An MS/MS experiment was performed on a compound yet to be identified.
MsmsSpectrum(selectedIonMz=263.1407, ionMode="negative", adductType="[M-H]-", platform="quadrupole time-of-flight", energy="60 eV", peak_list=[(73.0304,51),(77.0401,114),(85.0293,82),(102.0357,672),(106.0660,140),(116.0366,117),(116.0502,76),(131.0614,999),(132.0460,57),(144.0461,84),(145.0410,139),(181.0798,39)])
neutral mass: 264.1474
fragments: 131.0614 C8H7N2-; 106.0660 C7H8N-; 102.0357 C7H4N-
formula: C14H20N2O3
smiles: c1(NC)ccccc1C(=O)NCC1(O)CCOC1C
